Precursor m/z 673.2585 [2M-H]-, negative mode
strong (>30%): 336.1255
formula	C17H20FNO5
instrument	Bruker timsTOF Pro 2
collision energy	20 eV
ccs	245.4
